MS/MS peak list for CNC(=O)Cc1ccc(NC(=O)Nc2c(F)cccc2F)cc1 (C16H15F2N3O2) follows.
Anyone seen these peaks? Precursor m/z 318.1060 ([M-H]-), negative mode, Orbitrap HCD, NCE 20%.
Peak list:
# over 30%
163.0868
# 5 to 30%
128.0310, 132.0447, 189.0660
